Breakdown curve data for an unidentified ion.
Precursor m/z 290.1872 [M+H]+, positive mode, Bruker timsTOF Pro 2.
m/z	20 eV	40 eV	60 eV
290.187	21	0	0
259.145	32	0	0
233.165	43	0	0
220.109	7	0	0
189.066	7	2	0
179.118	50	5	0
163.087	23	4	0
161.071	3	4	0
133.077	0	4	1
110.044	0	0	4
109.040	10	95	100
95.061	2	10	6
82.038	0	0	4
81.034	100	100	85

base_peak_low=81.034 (C5H5O+); base_peak_high=109.040 (C5H5N2O+)
Q: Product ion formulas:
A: 259.145 C15H19N2O2+; 179.118 C10H15N2O+; 163.087 C9H11N2O+; 109.040 C5H5N2O+; 81.034 C5H5O+
Q: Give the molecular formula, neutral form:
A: C16H23N3O2
Q: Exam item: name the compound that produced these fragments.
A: N-[(furan-3-yl)methyl]-N,5-dimethyl-1-(pentan-3-yl)-1H-pyrazole-3-carboxamide
Q: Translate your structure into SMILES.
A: CCC(CC)n1nc(C(=O)N(C)Cc2ccoc2)cc1C
